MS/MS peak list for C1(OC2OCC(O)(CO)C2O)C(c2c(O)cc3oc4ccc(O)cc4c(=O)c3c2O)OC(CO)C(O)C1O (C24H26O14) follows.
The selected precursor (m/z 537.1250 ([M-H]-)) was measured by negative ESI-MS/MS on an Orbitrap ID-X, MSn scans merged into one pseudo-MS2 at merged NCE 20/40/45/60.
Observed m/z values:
285.0402	100
315.0508	100
267.0295	67
257.0454	55
297.0403	51
211.0400	24
256.0375	23
269.0454	19
